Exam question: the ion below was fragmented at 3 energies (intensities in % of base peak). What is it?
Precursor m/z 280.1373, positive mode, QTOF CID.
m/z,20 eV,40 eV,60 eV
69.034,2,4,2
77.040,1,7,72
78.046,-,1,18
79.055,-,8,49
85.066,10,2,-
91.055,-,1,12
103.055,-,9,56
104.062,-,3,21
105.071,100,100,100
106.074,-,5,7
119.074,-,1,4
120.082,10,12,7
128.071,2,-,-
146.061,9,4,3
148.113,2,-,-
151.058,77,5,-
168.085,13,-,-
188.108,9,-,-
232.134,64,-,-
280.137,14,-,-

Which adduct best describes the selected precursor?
[M+H]+
Assign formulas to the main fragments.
232.134 C14H18NO2+, 168.085 C9H14NS+, 151.058 C9H11S+, 120.082 C8H10N+, 105.071 C8H9+, 103.055 C8H7+, 91.055 C7H7+, 79.055 C6H7+
State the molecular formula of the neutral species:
C15H21NO2S
Translate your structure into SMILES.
CSCc1cccc(CNC(=O)C2CCOC2C)c1
